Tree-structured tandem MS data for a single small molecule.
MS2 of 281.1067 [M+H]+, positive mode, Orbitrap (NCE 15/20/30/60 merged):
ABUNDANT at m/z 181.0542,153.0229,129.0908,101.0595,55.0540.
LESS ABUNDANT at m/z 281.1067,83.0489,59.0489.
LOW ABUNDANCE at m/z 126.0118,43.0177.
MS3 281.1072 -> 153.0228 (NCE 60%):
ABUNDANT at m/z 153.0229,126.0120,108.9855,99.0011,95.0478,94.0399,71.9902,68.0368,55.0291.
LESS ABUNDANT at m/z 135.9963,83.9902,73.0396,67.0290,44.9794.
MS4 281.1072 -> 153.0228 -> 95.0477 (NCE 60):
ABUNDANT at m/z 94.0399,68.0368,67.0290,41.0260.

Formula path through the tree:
C12H17N4O2S+ -(C7H12O2)-> C5H5N4S+
{"formula": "C12H16N4O2S", "smiles": "C(=O)(CCC(C)Sc1nc2ncncc2[nH]1)OCC", "name": "ethyl 4-(7H-purin-8-ylsulfanyl)pentanoate"}
